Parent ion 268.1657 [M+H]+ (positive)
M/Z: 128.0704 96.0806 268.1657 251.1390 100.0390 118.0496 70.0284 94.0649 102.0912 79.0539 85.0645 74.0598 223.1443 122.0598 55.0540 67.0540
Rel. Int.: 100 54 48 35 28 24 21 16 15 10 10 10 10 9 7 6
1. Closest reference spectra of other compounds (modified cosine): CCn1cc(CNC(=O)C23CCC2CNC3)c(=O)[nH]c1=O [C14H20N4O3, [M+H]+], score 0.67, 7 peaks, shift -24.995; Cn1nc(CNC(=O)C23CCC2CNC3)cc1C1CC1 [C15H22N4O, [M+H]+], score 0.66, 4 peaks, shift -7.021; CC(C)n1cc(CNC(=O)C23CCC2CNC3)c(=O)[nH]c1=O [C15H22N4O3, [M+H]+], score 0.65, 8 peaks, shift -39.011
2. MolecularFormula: C13H21N3O3
3. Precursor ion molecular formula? C13H22N3O3+
4. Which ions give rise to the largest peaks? 251.1390 C13H19N2O3+; 128.0704 C6H10NO2+; 96.0806 C6H10N+
5. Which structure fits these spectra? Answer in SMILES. COC1CCN(C(=O)C(=O)N2CC(N)C3(CC3)C2)C1
6. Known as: 1-{7-amino-5-azaspiro[2.4]heptan-5-yl}-2-[(3R)-3-methoxypyrrolidin-1-yl]ethane-1,2-dione
7. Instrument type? Orbitrap ID-X
8. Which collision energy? stepped or merged NCE 20/30/60
